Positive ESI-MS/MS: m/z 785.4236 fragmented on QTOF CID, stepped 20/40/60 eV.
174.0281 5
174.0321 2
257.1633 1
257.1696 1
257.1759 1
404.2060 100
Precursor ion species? [2M+Na]+. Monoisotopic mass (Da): 381.2165. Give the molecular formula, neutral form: C21H27N5O2. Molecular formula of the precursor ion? C42H54N10NaO4+. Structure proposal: COc1nccc(NC(=O)N2CCC3(CCN(Cc4ccccc4)CC3)C2)n1.
